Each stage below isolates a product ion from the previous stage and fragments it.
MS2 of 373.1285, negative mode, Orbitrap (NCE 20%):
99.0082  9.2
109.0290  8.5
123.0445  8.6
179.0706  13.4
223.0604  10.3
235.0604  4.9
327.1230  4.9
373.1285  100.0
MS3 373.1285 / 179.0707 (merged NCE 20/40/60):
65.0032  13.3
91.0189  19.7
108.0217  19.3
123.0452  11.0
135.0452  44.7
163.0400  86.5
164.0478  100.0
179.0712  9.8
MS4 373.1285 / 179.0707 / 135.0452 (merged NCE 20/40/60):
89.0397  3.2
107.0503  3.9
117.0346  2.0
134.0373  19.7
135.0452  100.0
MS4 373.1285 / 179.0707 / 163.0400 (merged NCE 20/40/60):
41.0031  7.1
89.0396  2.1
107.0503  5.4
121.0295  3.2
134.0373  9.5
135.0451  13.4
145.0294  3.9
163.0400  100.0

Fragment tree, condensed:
C20H21O7-, minus C10H10O4 gives C10H11O3-, minus C2H4O gives C8H7O2-
C20H21O7-, minus C10H10O4 gives C10H11O3-, minus CH4 gives C9H7O3-
Which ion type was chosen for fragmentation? [M-H]-. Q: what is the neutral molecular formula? C20H22O7. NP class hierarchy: Shikimates and Phenylpropanoids; Lignans; Dibenzylbutyrolactone lignans. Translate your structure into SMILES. COc1cc(CC2COC(=O)C2(O)Cc2ccc(O)c(OC)c2)ccc1O.
